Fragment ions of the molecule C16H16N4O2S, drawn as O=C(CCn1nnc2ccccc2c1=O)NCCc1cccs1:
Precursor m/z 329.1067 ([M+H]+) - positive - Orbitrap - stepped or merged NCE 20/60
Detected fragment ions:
MAJOR: 111.026 [C6H7S+]; 182.063 [C9H12NOS+]
MODERATE: 67.054; 95.049; 130.065; 146.060; 148.076
MINOR: 44.979; 105.044; 132.044; 174.055; 181.079; 213.037
